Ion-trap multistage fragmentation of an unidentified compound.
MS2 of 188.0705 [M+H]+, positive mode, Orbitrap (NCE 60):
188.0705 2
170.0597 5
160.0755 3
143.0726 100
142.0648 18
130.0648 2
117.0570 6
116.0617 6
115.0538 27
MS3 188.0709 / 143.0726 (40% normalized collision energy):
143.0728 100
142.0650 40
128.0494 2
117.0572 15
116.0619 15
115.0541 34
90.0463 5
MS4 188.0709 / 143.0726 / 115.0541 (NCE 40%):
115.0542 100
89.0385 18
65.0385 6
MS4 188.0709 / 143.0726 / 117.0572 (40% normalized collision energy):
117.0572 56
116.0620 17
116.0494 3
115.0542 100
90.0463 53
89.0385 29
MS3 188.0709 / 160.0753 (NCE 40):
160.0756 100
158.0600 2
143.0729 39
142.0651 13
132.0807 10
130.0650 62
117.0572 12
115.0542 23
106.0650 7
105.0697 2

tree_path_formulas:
C11H10NO2+, minus CHO2 gives C10H9N+, minus CH2N gives C9H7+
C11H10NO2+, minus CHO2 gives C10H9N+, minus C2H2 gives C8H7N+
C11H10NO2+, minus CO gives C10H10NO+
Question: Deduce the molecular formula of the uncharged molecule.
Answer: C11H9NO2
Question: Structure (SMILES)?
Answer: O=C(O)Cc1cnc2ccccc2c1
Question: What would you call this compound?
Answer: 2-(QUINOLIN-3-YL)ACETIC ACID
